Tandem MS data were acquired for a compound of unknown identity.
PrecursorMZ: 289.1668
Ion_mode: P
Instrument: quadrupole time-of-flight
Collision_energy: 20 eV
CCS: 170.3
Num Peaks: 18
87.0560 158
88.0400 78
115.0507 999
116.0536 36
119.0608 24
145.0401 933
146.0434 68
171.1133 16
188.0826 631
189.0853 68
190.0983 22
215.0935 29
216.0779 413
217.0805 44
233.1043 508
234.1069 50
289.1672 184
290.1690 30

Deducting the [M+H]+ adduct from the precursor gives 289.1668 - 1.0073 = 288.1595 Da.
10 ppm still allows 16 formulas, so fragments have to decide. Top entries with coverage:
C7H22ClFN8O +2.1 ppm, 61%
C15H20N4O2 +3.1 ppm, 93%
C12H24N4O2S -8.6 ppm, 31%
Highest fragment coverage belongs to C15H20N4O2, which deviates by +3.1 ppm and has RDBE 8.
Key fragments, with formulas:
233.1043 C11H13N4O2+, loss of butene (C4H8)
216.0779 C11H10N3O2+, loss of C4H11N
188.0826 C10H10N3O+, loss of C5H11NO
145.0401 C8H5N2O+, loss of C7H16N2O
87.0560 C3H7N2O+, loss of C12H14N2O
Q: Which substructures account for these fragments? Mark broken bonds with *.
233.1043 *NC(=O)CN(C)c1nc(-c2ccccc2)no1
216.0779 *C(=O)CN(C)c1nc(-c2ccccc2)no1
188.0826 *CN(C)c1nc(-c2ccccc2)no1
145.0401 *c1nc(-c2ccccc2)no1
Conclusion: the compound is CN(CC(=O)NC(C)(C)C)c1nc(-c2ccccc2)no1, formula C15H20N4O2.
